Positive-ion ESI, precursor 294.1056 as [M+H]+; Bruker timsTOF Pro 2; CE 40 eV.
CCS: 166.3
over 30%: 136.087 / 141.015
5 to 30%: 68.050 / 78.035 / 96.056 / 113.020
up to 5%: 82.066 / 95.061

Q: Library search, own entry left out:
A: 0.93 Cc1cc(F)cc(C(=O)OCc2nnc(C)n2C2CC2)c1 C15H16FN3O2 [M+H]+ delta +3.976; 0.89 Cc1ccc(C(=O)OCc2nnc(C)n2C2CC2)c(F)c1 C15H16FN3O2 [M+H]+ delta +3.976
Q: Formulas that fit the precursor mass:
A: C14H13F2N3O2 (+2.5 ppm), C13H18ClF2NO2 (-3.7 ppm), C8H15F4N3O4 (-5.3 ppm), C11H17F2N3O2S (-9.0 ppm); 33 CHNOPSFCl formulas within 10 ppm
Q: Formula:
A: C14H13F2N3O2
Q: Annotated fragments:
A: 141.015 C7H3F2O+, 136.087 C7H10N3+, 113.020 C6H3F2+, 96.056 C4H6N3+
Q: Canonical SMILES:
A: Cc1nnc(COC(=O)c2cc(F)cc(F)c2)n1C1CC1
Q: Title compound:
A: (4-cyclopropyl-5-methyl-4H-1,2,4-triazol-3-yl)methyl 3,5-difluorobenzoate
